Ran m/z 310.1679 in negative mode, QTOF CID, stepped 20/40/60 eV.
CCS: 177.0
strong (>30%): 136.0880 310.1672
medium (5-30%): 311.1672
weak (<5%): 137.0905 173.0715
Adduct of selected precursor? [M-H]-. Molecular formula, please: C17H21N5O. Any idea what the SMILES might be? CC(C)c1nccc(NC2CC(=O)N(C)C2c2cccnc2)n1.
